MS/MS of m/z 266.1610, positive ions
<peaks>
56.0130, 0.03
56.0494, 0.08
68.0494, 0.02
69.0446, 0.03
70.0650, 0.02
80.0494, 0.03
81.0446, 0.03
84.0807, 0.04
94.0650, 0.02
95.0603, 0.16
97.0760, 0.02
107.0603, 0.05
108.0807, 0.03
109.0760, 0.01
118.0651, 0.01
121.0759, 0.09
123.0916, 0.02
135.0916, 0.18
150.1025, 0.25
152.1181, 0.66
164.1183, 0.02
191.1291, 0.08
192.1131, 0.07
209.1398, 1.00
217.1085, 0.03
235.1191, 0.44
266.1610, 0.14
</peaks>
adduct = [M+H]+
formula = C12H19N5O2
precursor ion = C12H20N5O2+
fragments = 235.1191 C11H15N4O2+, 209.1398 C10H17N4O+, 152.1181 C8H14N3+
neutral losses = CH5N (methylamine) to 235.1191
diagnostic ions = 84.0807 = tetrahydropyridinium (piperidine type)
name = 1-{2-[4-(1H-imidazol-4-yl)piperidin-1-yl]-2-oxoethyl}-3-methylurea
smiles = CNC(=O)NCC(=O)N1CCC(c2cnc[nH]2)CC1
instrument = Orbitrap ID-X, MSn scans merged into one pseudo-MS2
collision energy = merged NCE 15/20/40/60
